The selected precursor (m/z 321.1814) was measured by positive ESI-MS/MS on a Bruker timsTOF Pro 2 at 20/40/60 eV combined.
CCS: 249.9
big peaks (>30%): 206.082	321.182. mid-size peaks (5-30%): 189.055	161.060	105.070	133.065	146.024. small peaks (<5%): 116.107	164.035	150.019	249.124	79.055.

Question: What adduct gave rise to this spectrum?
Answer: [M+H]+
Question: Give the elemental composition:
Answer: C17H24N2O4
Question: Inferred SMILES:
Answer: C1CN(C(=O)c2coc3c2C(=O)NCC(C)(C)C3)C(C)CCO1
